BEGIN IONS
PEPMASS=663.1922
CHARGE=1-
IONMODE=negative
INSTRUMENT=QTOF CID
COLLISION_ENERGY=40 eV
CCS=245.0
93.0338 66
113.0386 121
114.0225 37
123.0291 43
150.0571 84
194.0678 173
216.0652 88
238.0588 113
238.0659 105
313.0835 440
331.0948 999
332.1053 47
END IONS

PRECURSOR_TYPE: [2M-H]-. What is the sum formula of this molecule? C16H16N2O6. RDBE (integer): 10. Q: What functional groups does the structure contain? carboxylic acid; amide; benzene ring; furan. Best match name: 3-carbamoyl-2-{[5-(phenoxymethyl)furan-2-yl]formamido}propanoic acid. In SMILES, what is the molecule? NC(=O)CC(NC(=O)c1ccc(COc2ccccc2)o1)C(=O)O.
